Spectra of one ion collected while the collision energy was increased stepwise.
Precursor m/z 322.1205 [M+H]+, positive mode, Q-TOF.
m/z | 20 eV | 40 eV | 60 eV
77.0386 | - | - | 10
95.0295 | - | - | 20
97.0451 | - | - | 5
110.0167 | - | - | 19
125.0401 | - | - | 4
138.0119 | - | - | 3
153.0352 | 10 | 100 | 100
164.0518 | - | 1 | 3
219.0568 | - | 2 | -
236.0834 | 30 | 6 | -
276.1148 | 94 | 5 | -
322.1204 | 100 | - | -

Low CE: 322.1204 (C15H17FN3O4+) most intense. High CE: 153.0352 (C8H6FO2+) most intense.
FRAGMENTS	276.1148 C14H15FN3O2+; 236.0834 C11H11FN3O2+; 153.0352 C8H6FO2+; 95.0295 C6H4F+
FORMULA	C15H16FN3O4
SMILES	OC(=O)C(C)(C)n1cc(NC(=O)c2ccc(OC)cc2F)cn1
NAME	2-[4-(2-fluoro-4-methoxybenzamido)-1H-pyrazol-1-yl]-2-methylpropanoic acid
